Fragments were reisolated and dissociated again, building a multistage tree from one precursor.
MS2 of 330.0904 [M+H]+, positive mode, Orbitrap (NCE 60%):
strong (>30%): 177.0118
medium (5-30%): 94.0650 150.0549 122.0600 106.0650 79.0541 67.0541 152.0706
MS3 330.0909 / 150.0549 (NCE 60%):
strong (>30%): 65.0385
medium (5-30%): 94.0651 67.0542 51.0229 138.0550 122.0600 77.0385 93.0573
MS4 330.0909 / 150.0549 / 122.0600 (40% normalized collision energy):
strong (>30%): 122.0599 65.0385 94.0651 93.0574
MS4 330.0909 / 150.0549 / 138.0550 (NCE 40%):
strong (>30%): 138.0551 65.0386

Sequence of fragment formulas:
C16H16N3O3S+, minus C8H8N2OS gives C8H8NO2+, minus CO gives C7H8NO+
C16H16N3O3S+, minus C8H8N2OS gives C8H8NO2+, minus C gives C7H8NO2+
Neutral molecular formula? C16H15N3O3S. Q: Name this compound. N-(1,3-benzothiazol-6-yl)-2-(oxan-4-yl)-1,3-oxazole-4-carboxamide. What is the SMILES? O=C(Nc1ccc2ncsc2c1)c1coc(C2CCOCC2)n1.
